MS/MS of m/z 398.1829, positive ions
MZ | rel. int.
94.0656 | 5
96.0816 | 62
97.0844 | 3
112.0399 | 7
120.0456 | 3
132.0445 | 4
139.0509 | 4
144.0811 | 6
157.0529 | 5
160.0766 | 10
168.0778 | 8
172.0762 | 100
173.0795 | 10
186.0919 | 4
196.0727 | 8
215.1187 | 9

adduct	[M+H]+
neutral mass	397.1750
candidate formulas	C20H23N5O4 (+1.6 ppm), C18H28N3O5P (-2.6 ppm), C15H24ClN9O2 (+3.7 ppm); 88 CHNOPSFCl formulas within 10 ppm
formula	C20H23N5O4
rdbe	12
groups	amide, methoxy, tertiary amine, benzene ring, piperidine, pyrimidine
smiles	COc1cc(OC)nc(NC(=O)CN2CCC(c3nc4ccccc4o3)CC2)n1
instrument	Bruker timsTOF Pro 2
collision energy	60 eV
ccs	196.4
